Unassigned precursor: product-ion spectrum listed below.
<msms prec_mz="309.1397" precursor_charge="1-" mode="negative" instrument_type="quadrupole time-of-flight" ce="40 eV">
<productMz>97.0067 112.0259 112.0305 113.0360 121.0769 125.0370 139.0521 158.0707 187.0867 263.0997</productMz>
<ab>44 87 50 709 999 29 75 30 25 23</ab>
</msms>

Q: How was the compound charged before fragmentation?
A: [M-H]-
Q: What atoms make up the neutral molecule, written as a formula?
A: C14H22N4O2S
Q: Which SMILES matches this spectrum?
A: C(=O)(NC(CCSC)C(=O)NC)c1cnc2n1CCCC2
